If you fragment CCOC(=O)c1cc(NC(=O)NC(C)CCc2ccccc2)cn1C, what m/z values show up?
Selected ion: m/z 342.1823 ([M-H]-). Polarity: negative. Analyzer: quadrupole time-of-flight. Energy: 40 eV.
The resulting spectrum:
ms2 <- data.frame(m_z = c(79.0305, 94.0538, 123.0208, 123.0233, 138.0429, 152.0602, 164.1159, 167.0842),
  RelativeIntensity = c(2, 20, 21, 10, 8, 100, 3, 7),
  assignment = c("C4H3N2-", "C5H6N2-", NA, NA, "C6H6N2O2-", "C7H8N2O2-", NA, NA))
CCS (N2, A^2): 196.7
